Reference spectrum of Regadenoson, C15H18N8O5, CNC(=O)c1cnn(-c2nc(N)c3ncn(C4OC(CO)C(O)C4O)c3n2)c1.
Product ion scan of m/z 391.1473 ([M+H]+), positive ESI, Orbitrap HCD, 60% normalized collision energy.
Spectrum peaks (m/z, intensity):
57.033 | 0.12 [C3H5O+]
82.029 | 0.19
134.046 | 0.43 [C5H4N5+]
135.030 | 0.11
152.056 | 0.31
161.057 | 0.11
201.052 | 0.24
202.083 | 0.51 [C8H8N7+]
211.036 | 0.11 [C9H3N6O+]
228.062 | 1.00 [C9H6N7O+]
242.078 | 0.10 [C10H8N7O+]
259.104 | 0.27
